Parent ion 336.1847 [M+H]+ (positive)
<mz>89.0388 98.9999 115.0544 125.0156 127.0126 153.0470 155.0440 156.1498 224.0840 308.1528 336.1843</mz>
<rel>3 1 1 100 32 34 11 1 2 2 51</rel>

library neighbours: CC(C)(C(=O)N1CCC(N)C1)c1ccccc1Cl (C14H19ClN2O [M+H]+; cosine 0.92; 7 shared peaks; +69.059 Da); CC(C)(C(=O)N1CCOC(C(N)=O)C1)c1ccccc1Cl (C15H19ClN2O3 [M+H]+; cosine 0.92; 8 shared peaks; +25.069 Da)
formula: C18H26ClN3O
smiles: CC(C)(C(=O)N1CCN(C2CCNC2)CC1)c1ccccc1Cl
name: 2-(2-chlorophenyl)-2-methyl-1-[4-(pyrrolidin-3-yl)piperazin-1-yl]propan-1-one
instrument: Bruker timsTOF Pro 2
collision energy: stepped 20/40/60 eV
ccs: 178.0
